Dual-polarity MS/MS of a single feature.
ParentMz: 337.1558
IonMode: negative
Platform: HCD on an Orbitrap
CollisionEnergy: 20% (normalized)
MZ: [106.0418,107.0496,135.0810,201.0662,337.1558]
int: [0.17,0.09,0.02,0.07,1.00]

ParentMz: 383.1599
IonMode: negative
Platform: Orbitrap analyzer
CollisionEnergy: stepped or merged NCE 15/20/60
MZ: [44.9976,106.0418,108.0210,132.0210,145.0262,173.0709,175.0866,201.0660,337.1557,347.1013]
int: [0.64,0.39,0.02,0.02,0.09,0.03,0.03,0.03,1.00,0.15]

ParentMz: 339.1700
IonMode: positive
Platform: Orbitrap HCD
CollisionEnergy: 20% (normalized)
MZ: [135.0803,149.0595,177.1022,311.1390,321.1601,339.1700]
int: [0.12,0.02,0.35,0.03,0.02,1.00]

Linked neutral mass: 338.1631 from 337.1558 as [M-H]-, 338.1617 from 383.1599 as [M+HCOO]-, 338.1627 from 339.1700 as [M+H]+
Chemical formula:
C20H22N2O3
Which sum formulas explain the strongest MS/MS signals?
from the [M+HCOO]- precursor, 175.0866 C10H11N2O-, 106.0418 C7H6O-
Structure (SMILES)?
CCOc1ccc(CC(=O)Nc2cccc(N3CCCC3=O)c2)cc1
